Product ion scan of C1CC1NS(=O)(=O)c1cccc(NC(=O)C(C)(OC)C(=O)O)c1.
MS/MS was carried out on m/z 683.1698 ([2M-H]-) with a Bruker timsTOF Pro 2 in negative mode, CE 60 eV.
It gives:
{297.0905, 6.8%} {226.0176, 100.0%} {211.0541, 31.6%} {162.0565, 2.7%}
Collision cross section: 237.8
